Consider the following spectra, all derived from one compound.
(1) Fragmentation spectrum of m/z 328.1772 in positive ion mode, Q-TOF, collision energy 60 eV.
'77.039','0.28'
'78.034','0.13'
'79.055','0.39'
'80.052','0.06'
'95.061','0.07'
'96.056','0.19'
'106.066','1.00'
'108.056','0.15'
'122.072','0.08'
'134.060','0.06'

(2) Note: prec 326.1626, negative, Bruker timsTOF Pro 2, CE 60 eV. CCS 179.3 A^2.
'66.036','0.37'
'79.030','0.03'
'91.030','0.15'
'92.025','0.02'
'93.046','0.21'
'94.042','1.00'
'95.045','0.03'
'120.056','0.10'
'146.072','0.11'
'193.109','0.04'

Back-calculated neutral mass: 327.1699 from 328.1772 as [M+H]+; 327.1699 from 326.1626 as [M-H]-.
formula	C17H21N5O2
fragments	from the [M+H]+ precursor, 108.056 C5H6N3+; 106.066 C7H8N+; 96.056 C4H6N3+; 78.034 C5H4N+; 77.039 C6H5+
name	1-cyclopropyl-N-[(3S,4S)-3-[(pyrimidin-4-yl)amino]oxan-4-yl]-1H-pyrrole-2-carboxamide
smiles	O=C(NC1CCOCC1Nc1ccncn1)c1cccn1C1CC1
